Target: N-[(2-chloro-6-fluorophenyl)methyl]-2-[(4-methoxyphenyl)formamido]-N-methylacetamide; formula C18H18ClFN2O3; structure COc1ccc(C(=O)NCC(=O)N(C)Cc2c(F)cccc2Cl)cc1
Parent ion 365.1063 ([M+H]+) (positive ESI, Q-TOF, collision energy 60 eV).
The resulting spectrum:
# Dominant
77.0391 [C6H5+],135.0447,143.0064 [C7H5ClF+]
# Intermediate
92.0263,107.0498
# Minor
79.0544 [C6H7+]
CCS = 183.1
